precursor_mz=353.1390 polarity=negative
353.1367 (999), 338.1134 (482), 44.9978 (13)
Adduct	[M-H]-
Formula	C21H22O5
Class	2-arylbenzofuran flavonoids
Np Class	Shikimates and Phenylpropanoids > Isoflavonoids > 2-arylbenzofurans
Smiles	COc1cc2oc(-c3ccc(O)cc3O)cc2c(OC)c1CC=C(C)C
Name	Gancaonin I
Main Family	Fabaceae
Instrument	Orbitrap ID-X
Collision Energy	20% (normalized)
